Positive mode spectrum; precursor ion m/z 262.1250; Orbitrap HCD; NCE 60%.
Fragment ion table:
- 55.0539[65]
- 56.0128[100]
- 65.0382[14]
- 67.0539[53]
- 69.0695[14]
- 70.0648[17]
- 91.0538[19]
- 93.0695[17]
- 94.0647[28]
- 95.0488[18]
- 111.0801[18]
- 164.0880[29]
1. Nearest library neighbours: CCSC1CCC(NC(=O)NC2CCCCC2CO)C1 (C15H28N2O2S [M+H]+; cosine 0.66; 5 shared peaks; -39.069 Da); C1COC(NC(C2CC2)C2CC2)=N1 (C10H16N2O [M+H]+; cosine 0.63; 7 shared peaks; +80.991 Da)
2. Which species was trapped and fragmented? [M+H]+
3. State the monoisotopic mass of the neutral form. 261.1176
4. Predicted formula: C12H17F2NO3
5. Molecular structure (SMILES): CC1(C)OCC2CC21C(=O)N1CC(OC(F)F)C1
